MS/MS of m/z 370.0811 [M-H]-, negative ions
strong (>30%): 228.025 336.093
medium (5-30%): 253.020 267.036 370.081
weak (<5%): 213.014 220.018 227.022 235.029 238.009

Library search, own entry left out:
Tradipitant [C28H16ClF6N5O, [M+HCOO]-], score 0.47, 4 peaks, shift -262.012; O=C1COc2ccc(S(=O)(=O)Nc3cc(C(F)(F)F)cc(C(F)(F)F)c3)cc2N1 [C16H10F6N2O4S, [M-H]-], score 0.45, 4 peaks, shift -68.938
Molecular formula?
C14H15F6N3S
Interpreted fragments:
228.025 C8H4F6N-, 213.014 C8H3F6-
Identify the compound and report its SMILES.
FC(F)(F)c1cc(NC(=S)NCC2CCCN2)cc(C(F)(F)F)c1
Instrument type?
Orbitrap ID-X
Which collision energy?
stepped or merged NCE 20/30/60
